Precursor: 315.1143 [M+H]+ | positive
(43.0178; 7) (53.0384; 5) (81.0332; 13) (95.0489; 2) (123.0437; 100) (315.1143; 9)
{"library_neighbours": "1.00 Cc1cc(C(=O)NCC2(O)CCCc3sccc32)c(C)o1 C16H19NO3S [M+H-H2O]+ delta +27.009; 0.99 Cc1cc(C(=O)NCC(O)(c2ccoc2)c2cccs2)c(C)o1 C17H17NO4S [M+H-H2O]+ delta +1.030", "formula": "C17H15FN2O3", "smiles": "Cc1cc(C(=O)NCc2cc(-c3ccc(F)cc3)on2)c(C)o1", "instrument": "Orbitrap ID-X", "collision_energy": "merged NCE 15/20/60"}
